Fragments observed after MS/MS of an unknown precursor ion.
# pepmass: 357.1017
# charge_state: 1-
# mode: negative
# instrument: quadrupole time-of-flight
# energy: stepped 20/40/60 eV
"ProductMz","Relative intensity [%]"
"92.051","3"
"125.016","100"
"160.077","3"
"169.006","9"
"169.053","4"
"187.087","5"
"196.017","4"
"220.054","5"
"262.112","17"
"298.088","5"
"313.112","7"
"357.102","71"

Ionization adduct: [M-H]-. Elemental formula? C19H19ClN2O3. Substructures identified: carboxylic acid, lactam, tertiary amine, benzene ring, aryl chloride. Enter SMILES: CN(Cc1c(Cl)cccc1C(=O)O)C1CCN(c2ccccc2)C1=O.
